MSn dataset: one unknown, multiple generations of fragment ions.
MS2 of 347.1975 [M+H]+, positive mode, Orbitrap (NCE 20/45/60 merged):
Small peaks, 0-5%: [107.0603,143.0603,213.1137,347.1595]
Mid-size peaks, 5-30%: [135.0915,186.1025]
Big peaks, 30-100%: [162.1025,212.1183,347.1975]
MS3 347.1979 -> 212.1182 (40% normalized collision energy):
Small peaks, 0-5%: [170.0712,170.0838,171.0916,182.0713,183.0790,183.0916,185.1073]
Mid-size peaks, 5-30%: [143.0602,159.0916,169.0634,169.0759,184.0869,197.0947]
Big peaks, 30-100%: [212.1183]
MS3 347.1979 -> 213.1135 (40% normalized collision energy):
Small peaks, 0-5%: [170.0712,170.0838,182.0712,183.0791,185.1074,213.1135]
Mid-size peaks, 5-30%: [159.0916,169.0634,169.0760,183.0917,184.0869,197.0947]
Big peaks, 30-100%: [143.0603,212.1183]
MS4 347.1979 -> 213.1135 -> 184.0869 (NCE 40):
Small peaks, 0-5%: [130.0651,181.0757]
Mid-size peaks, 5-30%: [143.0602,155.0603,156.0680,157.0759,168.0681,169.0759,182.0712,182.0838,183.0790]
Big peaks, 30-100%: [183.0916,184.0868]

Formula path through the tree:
C20H23N6+ -(C7H9N3)-> C13H14N3+
C20H23N6+ -(C8H10N2)-> C12H13N4+ -(CH3N)-> C11H10N3+
Molecular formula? C20H22N6. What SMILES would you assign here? c12ccccc1nc(N1CCN(c3ncnc4c3CCC4)CC1)c(C)n2.
